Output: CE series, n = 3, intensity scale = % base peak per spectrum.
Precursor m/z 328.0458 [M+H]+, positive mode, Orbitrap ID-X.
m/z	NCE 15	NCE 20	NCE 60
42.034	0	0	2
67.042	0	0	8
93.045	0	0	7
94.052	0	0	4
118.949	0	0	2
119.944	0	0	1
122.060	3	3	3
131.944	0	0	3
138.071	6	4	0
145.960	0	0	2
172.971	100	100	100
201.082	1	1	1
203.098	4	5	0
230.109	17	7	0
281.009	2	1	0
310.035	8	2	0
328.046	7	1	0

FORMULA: C13H15BrFN3O
SMILES: Cn1ncc(Br)c1CNCC(O)c1ccccc1F
